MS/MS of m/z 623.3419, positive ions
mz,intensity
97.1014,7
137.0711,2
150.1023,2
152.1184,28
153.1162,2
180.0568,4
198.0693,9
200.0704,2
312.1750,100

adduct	[2M+H]+
neutral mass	311.1667
formula	C15H25N3O2S
groups	sulfonamide; piperidine; pyrazole
smiles	C1(c2ccn[nH]2)CCCN(S(=O)(=O)CC2(C)CC(C)C2)C1
instrument	Bruker timsTOF Pro 2
collision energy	20/40/60 eV combined
ccs	243.4
